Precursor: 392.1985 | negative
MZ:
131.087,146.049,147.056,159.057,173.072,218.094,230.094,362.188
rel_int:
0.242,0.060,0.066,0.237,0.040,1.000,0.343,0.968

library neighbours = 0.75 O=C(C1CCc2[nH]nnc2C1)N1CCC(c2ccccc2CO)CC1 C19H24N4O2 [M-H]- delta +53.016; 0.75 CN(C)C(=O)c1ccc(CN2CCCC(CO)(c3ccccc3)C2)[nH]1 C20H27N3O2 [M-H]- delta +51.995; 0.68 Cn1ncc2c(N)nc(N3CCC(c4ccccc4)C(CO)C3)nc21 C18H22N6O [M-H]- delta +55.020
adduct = [M-H]-
neutral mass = 393.2052
formula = C23H27N3O3
precursor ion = C23H26N3O3-
fragments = 362.188 C22H24N3O2-; 230.094 C12H12N3O2-; 218.094 C11H12N3O2-; 173.072 C10H9N2O-; 159.057 C9H7N2O-; 147.056 C8H7N2O-; 146.049 C8H6N2O-; 131.087 C10H11-
neutral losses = CH2O (formaldehyde) to 362.188
groups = amide; alcohol; benzene ring; piperidine; imidazole
name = 5-{4-[3-(hydroxymethyl)-3-phenylpiperidin-1-yl]-4-oxobutyl}-2,3-dihydro-1H-1,3-benzodiazol-2-one
smiles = O=C(CCCc1ccc2[nH]c(=O)[nH]c2c1)N1CCCC(CO)(c2ccccc2)C1
instrument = Bruker timsTOF Pro 2
collision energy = 40 eV
ccs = 191.9
